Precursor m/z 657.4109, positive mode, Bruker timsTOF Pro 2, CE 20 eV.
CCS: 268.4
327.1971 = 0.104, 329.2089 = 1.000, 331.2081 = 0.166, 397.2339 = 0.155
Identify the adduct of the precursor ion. [2M+H]+. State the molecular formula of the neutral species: C17H24N6O.
